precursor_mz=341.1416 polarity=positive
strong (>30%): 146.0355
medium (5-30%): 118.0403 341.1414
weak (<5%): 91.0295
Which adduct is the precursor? [M+H]+
Neutral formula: C18H17FN4O2
Best-matching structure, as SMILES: O=C(c1cnn2cccnc12)N1CCC(Oc2cccc(F)c2)CC1
Instrument: Bruker timsTOF Pro 2
CE: 20/40/60 eV combined
CCS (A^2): 179.4
